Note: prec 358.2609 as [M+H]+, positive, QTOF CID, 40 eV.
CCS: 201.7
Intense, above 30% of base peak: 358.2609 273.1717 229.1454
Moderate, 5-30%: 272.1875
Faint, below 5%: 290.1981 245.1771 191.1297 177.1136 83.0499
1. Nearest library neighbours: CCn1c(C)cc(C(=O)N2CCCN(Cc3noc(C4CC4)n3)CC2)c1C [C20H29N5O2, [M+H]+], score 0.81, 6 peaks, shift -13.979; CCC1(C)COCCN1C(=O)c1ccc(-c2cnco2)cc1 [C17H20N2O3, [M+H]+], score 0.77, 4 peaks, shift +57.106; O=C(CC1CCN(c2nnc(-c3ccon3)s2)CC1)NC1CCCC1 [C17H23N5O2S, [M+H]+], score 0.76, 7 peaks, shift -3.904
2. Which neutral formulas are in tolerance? C20H31N5O (+2.1 ppm), C19H36ClN3O (-3.0 ppm), C17H35N5OS (-7.3 ppm); 11 CHNOPSFCl formulas within 10 ppm
3. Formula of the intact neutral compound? C20H31N5O
4. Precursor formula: C20H32N5O+
5. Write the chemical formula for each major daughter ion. 273.1717 C15H21N4O+; 272.1875 C15H22N5+; 229.1454 C13H17N4+
6. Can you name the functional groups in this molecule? amide; piperidine; pyrrolidine; pyrimidine
7. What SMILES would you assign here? C1CCCC1NC(=O)CC1CCN(c2cc(N3CCCC3)ncn2)CC1
